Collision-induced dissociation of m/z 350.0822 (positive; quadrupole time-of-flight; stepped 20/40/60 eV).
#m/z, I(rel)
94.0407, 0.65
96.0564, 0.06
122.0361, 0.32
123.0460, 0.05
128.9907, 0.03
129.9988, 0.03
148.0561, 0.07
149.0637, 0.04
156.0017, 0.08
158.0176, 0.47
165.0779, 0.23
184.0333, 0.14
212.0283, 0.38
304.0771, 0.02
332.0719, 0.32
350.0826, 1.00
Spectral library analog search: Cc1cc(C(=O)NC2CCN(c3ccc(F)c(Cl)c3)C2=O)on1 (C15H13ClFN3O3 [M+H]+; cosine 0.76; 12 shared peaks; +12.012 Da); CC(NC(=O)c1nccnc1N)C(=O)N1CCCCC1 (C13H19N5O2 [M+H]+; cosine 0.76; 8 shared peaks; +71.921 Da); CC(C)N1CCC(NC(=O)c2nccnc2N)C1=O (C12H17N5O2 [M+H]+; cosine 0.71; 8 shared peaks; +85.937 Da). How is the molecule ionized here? [M+H]+. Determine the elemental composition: C15H13ClFN5O2. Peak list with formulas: 332.0719 C15H12ClFN5O+, 212.0283 C10H8ClFNO+, 184.0333 C9H8ClFN+, 158.0176 C7H6ClFN+, 156.0017 C7H4ClFN+, 149.0637 C9H8FN+, 148.0561 C9H7FN+, 128.9907 C6H3ClF+. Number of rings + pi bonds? 11. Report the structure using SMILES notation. Nc1nccnc1C(=O)NC1CCN(c2ccc(Cl)c(F)c2)C1=O.
